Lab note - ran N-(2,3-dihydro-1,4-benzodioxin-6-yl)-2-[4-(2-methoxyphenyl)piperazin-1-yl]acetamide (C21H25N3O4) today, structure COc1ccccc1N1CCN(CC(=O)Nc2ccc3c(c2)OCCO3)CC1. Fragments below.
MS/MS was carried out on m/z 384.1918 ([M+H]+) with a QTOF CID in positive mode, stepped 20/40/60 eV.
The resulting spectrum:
384.193   999
205.134   571
190.111   592
189.103   30
177.102   46
175.087   74
162.091   159
150.092   46
134.060   100
121.065   30
120.044   57
70.065   130
CCS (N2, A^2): 199.0
